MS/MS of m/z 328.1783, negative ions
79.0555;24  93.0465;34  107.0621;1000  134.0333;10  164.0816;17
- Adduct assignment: [M-H]-
- Formula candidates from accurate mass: C9H25ClFN9O (+0.3 ppm), C17H23N5O2 (+1.2 ppm), C11H25F2N5O4 (-5.7 ppm), C13H29ClFN3O3 (-7.8 ppm); 27 CHNOPSFCl formulas within 10 ppm
- Write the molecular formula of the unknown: C17H23N5O2
- Which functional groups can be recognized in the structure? amide
- SMILES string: CCc1nnc(CC2CCC(NC(=O)c3cc(C)nnc3C)C2)o1
- MS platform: Bruker timsTOF Pro 2
- Which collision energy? 60 eV
- Collision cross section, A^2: 184.9
